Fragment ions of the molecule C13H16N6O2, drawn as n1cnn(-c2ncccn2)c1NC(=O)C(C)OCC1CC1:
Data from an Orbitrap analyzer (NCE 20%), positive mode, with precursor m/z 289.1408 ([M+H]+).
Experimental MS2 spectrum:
+++ (30-100%): 55.0541 [C4H7+] 97.0396 163.0728 [C6H7N6+] 217.1202 [C10H13N6+] 235.0943 [C9H11N6O2+] 289.1415 [C13H17N6O2+]
++ (5-30%): 43.0178 [C2H3O+] 69.0697 [C5H9+] 81.0698 [C6H9+] 149.0822 [C7H9N4+] 151.0866 189.0886 [C8H9N6+] 217.0835 [C9H9N6O+] 218.1041 243.1359 [C12H15N6+]
+ (0-5%): 99.0803 [C6H11O+] 121.0509 [C5H5N4+] 164.0568 169.0974 193.1087 [C9H13N4O+]
